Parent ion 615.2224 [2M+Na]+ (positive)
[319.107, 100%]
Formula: C14H17FN2O4
Fragments: 319.107 C14H17FN2NaO4+
Instrument: Bruker timsTOF Pro 2
Collision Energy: stepped 20/40/60 eV
Ccs: 225.8
